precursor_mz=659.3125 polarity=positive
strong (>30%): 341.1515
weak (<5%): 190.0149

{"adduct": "[2M+Na]+", "formula": "C14H26N2O4S", "smiles": "CS(=O)(=O)NCCC(=O)N1CC2(CCCC2)CCC1CO", "name": "N-{3-[8-(hydroxymethyl)-7-azaspiro[4.5]decan-7-yl]-3-oxopropyl}methanesulfonamide", "instrument": "Bruker timsTOF Pro 2", "collision_energy": "60 eV", "ccs": "247.8"}
